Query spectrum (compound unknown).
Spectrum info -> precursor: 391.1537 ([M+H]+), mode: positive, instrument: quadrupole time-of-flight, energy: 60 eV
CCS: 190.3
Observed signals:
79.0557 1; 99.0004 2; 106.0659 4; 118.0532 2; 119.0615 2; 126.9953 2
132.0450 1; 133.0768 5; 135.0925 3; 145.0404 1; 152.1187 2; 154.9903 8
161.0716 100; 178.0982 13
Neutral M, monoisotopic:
390.1459
Composition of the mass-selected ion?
C19H24ClN4O3+
For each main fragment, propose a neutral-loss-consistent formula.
178.0982 C9H12N3O+, 161.0716 C9H9N2O+, 154.9903 C7H4ClO2+, 135.0925 C8H11N2+, 133.0768 C8H9N2+, 106.0659 C7H8N+
Fragment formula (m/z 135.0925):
C8H11N2+
Anyone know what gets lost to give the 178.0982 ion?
C10H12ClNO2
Suggest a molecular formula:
C19H23ClN4O3
rdbe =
10
Q: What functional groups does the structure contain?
amide; phenol; benzene ring; pyrazole; aryl chloride
Structure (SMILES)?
N(CC1CCn2ncc(C(=O)NC(C)C)c2C1)C(=O)c1cc(Cl)ccc1O
